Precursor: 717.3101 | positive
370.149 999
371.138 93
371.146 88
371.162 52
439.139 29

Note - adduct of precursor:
[2M+Na]+
Anyone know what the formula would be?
C16H21N5O4
Instrument:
Bruker timsTOF Pro 2
Collision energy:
20 eV
CCS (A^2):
254.1
